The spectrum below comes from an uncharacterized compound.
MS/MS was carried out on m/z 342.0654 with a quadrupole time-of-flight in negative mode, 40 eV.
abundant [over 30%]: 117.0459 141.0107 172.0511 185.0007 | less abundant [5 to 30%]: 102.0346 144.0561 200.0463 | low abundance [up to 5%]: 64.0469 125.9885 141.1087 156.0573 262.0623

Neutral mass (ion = [M-H]-): 342.0654 + 1.0073 = 343.0727 Da.
formula_candidates=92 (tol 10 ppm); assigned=C17H14ClN3O3; error=+0.9 ppm; rdbe=12
Explained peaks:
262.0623 C15H8N3O2-, loss of C2H5ClO
200.0463 C10H6N3O2-, loss of C7H7ClO
185.0007 C8H6ClO3-, loss of C9H7N3
172.0511 C9H6N3O-, loss of C8H7ClO2
144.0561 C8H6N3-, loss of C9H7ClO3
141.0107 C7H6ClO-, loss of C10H7N3O2
Parts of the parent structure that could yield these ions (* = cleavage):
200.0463 *C(=O)OCc1nc(N)c2ccccc2n1
185.0007 *OC(=O)c1ccc(OC)cc1Cl
172.0511 *OCc1nc(N)c2ccccc2n1
144.0561 *c1nc(N)c2ccccc2n1
Result: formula C17H14ClN3O3, SMILES COc1ccc(C(=O)OCc2nc(N)c3ccccc3n2)c(Cl)c1
